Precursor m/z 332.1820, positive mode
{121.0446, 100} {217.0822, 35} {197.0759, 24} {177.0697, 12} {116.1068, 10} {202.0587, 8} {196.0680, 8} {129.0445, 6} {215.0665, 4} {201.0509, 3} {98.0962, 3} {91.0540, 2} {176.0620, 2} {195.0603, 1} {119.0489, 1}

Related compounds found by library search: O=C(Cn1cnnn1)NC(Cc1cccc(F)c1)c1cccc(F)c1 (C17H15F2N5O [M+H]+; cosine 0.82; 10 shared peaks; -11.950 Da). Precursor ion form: [M+H]+. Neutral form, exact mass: 331.1748. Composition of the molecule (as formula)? C20H23F2NO. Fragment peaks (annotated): 217.0822 C14H11F2+, 197.0759 C14H10F+, 121.0446 C8H6F+. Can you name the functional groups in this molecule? tertiary amine, benzene ring, pyrrolidine, aryl fluoride. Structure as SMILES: CC(OCCN1CCCC1)(c1ccc(F)cc1)c1ccc(F)cc1. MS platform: Orbitrap ID-X. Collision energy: 60% (normalized).
